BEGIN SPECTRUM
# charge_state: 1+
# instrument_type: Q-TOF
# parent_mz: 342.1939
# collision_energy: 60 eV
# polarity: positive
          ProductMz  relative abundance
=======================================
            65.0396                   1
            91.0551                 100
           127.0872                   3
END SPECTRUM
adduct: [M+H]+
formula: C18H23N5O2
precursor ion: C18H24N5O2+
fragments: 127.0872 C6H11N2O+, 91.0551 C7H7+
diagnostic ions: 91.0551 = benzyl/tropylium
groups: lactam, urea, benzene ring, piperazine, imidazole
smiles: CC1CN(C(=O)NCc2ccc(Cn3ccnc3)cc2)CC(=O)N1C
name: N-({4-[(1H-imidazol-1-yl)methyl]phenyl}methyl)-3,4-dimethyl-5-oxopiperazine-1-carboxamide
